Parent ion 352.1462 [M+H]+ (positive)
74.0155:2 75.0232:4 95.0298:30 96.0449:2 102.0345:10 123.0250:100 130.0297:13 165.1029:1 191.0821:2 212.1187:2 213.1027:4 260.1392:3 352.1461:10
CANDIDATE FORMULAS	C20H18FN3O2 (+1.8 ppm), C13H15F2N9O (+6.2 ppm), C15H21N5O3S (+6.9 ppm), C13H23FN3O5P (+8.5 ppm); 69 CHNOPSFCl formulas within 10 ppm
FORMULA	C20H18FN3O2
FRAGMENTS	213.1027 C13H13N2O+; 123.0250 C7H4FO+; 95.0298 C6H4F+; 75.0232 C6H3+
SMILES	N#Cc1cccc(C(=O)N2CCC(NC(=O)c3ccc(F)cc3)CC2)c1
INSTRUMENT	Bruker timsTOF Pro 2
COLLISION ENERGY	20/40/60 eV combined
CCS	186.7
